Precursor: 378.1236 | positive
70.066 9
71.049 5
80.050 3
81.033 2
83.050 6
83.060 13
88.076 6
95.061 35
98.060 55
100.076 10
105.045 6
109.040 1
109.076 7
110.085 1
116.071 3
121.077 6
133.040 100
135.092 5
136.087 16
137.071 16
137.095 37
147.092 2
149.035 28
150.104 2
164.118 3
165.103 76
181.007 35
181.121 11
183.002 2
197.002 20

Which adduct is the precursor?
[M+H]+
Formulas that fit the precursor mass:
C16H19N5O4S (+1.5 ppm), C17H15N9S (-2.1 ppm), C13H20ClF4N3O3 (+9.0 ppm); 116 CHNOPSFCl formulas within 10 ppm
What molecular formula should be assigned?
C16H19N5O4S
Formula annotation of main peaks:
197.002 C7H5N2O3S+, 181.007 C7H5N2O2S+, 165.103 C9H13N2O+, 137.071 C7H9N2O+, 136.087 C7H10N3+, 133.040 C7H5N2O+, 98.060 C5H8NO+, 95.061 C5H7N2+
Degrees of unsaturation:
10
Which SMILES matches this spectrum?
Cn1cc(C2OCCCC2NS(=O)(=O)c2ccc3[nH]c(=O)[nH]c3c2)cn1
Instrument:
Bruker timsTOF Pro 2
Which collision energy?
40 eV
Collision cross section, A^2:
190.4
